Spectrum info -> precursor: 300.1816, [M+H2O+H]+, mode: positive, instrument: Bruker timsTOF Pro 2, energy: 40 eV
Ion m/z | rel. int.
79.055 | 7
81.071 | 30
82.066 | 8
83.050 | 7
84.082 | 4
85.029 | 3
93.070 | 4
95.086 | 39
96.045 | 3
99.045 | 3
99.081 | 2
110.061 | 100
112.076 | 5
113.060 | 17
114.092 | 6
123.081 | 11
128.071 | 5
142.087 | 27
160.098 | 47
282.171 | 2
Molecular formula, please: C15H23NO4. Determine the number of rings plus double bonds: 5. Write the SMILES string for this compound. O=C(O)C1CC12CCN(C(=O)CCC1CCCO1)CC2. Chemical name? 6-[3-(oxolan-2-yl)propanoyl]-6-azaspiro[2.5]octane-1-carboxylic acid.
